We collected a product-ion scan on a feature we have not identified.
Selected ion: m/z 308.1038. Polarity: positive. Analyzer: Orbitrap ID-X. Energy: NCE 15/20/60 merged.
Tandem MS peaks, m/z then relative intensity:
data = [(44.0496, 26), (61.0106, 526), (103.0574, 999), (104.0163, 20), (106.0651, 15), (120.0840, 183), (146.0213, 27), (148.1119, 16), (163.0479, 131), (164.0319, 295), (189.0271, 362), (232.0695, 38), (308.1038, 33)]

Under [M+H]+, neutral M equals 308.1038 - 1.0073 = 307.0965 Da.
Entry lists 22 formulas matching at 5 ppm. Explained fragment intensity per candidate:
C12H16F3N3OS -0.3 ppm, 100%
C10H13N9OS +0.5 ppm, 100%
C14H20ClF2NS -2.5 ppm, 82%
C9H17N5O5S +4.8 ppm, 73%
Equal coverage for C12H16F3N3OS and C10H13N9OS in the MS/MS; the formula we report is C12H16F3N3OS (-0.3 ppm, RDBE 5).
Top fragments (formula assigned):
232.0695 C9H9F3N3O+, loss of C3H8S
189.0271 C7H4F3N2O+, loss of C5H13NS
163.0479 C6H6F3N2+, loss of C6H11NOS
120.0840 C5H14NS+, loss of C7H3F3N2O
103.0574 C5H11S+, loss of C7H6F3N3O
61.0106 C2H5S+, loss of C10H12F3N3O
Here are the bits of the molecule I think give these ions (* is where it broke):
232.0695 *CCNC(=O)Nc1cc(C(F)(F)F)ccn1
189.0271 *C(=O)Nc1cc(C(F)(F)F)ccn1
163.0479 *Nc1cc(C(F)(F)F)ccn1
120.0840 *NCCSC(C)C
Conclusion: 3-[2-(propan-2-ylsulfanyl)ethyl]-1-[4-(trifluoromethyl)pyridin-2-yl]urea, C12H16F3N3OS, CC(C)SCCNC(=O)Nc1cc(C(F)(F)F)ccn1.
